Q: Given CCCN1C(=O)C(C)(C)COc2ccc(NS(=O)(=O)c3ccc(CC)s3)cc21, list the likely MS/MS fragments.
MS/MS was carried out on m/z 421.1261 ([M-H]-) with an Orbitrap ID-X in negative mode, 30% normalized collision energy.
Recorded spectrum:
strong (>30%): 174.9879 258.0449 378.0690
medium (5-30%): 322.0066 421.1238
weak (<5%): 65.0137
